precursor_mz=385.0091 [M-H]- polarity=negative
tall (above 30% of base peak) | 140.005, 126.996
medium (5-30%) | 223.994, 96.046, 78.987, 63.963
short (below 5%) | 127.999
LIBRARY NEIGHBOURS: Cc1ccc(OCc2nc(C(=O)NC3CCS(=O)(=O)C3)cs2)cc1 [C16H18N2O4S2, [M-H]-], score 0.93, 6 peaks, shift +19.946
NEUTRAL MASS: 386.0162
FORMULA: C15H15ClN2O4S2
PRECURSOR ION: C15H14ClN2O4S2-
FRAGMENTS: 223.994 C10H7ClNOS-; 140.005 C5H4N2OS-; 126.996 C6H4ClO-; 96.046 C5H6NO-; 78.987 CH3O2S-; 63.963 O2S-
SMILES: O=C(NC1CCS(=O)(=O)C1)c1csc(COc2ccc(Cl)cc2)n1
INSTRUMENT: Bruker timsTOF Pro 2
COLLISION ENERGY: 40 eV
CCS: 194.9
